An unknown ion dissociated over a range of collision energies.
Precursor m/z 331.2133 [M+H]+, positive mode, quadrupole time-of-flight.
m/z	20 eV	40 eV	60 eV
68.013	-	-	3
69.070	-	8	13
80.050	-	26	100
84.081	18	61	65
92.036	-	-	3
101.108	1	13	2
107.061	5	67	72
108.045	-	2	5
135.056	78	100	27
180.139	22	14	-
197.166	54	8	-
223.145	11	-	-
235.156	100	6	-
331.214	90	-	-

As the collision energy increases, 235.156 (C12H19N4O+) gives way to 80.050 (C5H6N+) as the dominant ion.
- Assign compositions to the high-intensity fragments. 235.156 C12H19N4O+; 223.145 C12H19N2O2+; 197.166 C11H21N2O+; 180.139 C11H18NO+; 135.056 C7H7N2O+; 107.061 C6H7N2+; 101.108 C5H13N2+; 84.081 C5H10N+
- Identify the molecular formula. C18H26N4O2
- What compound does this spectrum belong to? N-[(3R)-1-cyclopentanecarbonylpiperidin-3-yl]-3-cyclopropyl-1H-pyrazole-4-carboxamide
- Candidate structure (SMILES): O=C(NC1CCCN(C(=O)C2CCCC2)C1)c1c[nH]nc1C1CC1
